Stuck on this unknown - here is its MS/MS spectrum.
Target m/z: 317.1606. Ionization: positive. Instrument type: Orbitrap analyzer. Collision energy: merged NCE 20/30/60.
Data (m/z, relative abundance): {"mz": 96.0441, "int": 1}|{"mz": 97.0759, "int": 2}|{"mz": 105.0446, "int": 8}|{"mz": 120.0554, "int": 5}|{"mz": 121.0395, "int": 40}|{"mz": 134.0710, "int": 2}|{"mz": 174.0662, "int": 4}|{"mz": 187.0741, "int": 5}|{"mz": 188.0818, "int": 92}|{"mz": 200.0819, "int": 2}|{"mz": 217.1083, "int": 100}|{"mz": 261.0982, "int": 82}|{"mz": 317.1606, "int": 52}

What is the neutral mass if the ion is [M+H]+? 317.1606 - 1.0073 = 316.1533 Da.
5 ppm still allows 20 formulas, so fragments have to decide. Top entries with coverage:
C16H20N4O3 -0.7 ppm, 100%
C8H22ClFN8O2 -1.6 ppm, 81%
C10H21N8O2P +2.6 ppm, 48%
C9H17FN10O2 +4.2 ppm, 73%
The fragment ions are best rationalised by C16H20N4O3 (delta -0.7 ppm, RDBE 9).
MS2 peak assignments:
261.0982 C12H13N4O3+, loss of butene (C4H8)
217.1083 C11H13N4O+, loss of a Boc group, as isobutene + CO2 (C5H8O2)
188.0818 C10H10N3O+, loss of C6H11NO2
121.0395 C6H5N2O+, loss of C10H16N2O2
105.0446 C6H5N2+, loss of C10H16N2O3
We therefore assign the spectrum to C(=O)(OC(C)(C)C)N1CC(Cc2nc(-c3ccncc3)no2)C1, a compound of formula C16H20N4O3.
